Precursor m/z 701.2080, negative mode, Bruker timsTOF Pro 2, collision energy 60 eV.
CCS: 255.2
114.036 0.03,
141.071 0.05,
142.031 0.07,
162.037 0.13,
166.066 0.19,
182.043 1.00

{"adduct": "[2M-H]-", "formula": "C18H16F3NO3", "precursor_ion": "C36H31F6N2O6-", "fragments": "182.043 C6H7F3NO2-; 166.066 C12H8N-; 162.037 C6H6F2NO2-", "smiles": "O=C(O)C1CN(C(=O)Cc2ccc3ccccc3c2)CC1C(F)(F)F"}
